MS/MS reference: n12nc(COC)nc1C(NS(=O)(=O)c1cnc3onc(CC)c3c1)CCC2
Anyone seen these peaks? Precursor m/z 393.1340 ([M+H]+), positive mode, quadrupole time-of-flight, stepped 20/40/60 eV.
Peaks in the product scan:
strong (>30%): 393.1348 150.0908 361.1083
medium (5-30%): 149.0831 333.0768 334.0917 166.0981 136.0877 134.0720 83.0481
weak (<5%): 215.0926 121.0520 122.0721 96.0565 97.0639 68.0499
